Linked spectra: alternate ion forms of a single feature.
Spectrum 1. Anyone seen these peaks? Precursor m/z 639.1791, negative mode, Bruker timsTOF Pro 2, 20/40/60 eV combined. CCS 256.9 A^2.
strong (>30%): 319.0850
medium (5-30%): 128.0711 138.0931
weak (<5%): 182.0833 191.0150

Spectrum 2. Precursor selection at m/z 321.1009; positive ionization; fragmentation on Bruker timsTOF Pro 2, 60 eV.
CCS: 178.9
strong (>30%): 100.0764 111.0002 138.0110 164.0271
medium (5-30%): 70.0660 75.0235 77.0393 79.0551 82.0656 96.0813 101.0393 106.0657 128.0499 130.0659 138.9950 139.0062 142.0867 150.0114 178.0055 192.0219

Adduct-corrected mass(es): 320.0932 from 639.1791 as [2M-H]-, 320.0936 from 321.1009 as [M+H]+.
What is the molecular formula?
C16H17ClN2O3
Main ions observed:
from the [2M-H]- precursor, 319.0850 C16H16ClN2O3-; 128.0711 C6H10NO2-
Structure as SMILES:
O=C(O)CC1CCCN1Cc1cc(-c2ccc(Cl)cc2)no1
